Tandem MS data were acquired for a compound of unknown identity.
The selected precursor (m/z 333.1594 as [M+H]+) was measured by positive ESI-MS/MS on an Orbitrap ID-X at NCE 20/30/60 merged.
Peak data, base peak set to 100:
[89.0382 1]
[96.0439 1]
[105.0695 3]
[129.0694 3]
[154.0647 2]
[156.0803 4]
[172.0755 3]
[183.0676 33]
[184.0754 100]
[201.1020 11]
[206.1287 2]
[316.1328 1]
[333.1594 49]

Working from [M+H]+: M = 333.1594 - 1.0073 = 332.1521 Da.
Entry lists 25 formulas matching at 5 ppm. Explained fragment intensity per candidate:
C11H18F2N8O2 +0.1 ppm, 98%
C21H20N2O2 -1.1 ppm, 99%
C8H19F3N8O3 -3.3 ppm, 75%
C14H17FN8O +3.6 ppm, 99%
C18H21FN2O3 -4.5 ppm, 98%
Rather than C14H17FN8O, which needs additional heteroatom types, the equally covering C21H20N2O2 is selected (-1.1 ppm, RDBE 13).
The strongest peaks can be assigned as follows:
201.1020 C12H13N2O+, loss of C9H8O
184.0754 C12H10NO+, loss of C9H11NO
183.0676 C12H9NO+, loss of C9H12NO
156.0803 C11H10N+, loss of C10H11NO2
Assign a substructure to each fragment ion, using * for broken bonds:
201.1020 *NCc1cccc(Oc2ccccn2)c1
184.0754 *Cc1cccc(Oc2ccccn2)c1
183.0676 *Cc1cccc(Oc2ccccn2)c1
Hence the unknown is Cc1cccc(CC(=O)NCc2cccc(Oc3ccccn3)c2)c1, corresponding to C21H20N2O2.
